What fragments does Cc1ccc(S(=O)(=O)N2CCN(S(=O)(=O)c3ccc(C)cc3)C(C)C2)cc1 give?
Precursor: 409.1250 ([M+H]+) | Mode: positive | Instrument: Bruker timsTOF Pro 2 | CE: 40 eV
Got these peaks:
> 30 %: 70.0656 91.0549 97.0769 99.0925
5–30 %: 82.0655 98.0848 139.0224 155.0168 198.0590 253.1005
≤ 5 %: 84.0686 123.0274
Ion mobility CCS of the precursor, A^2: 190.0
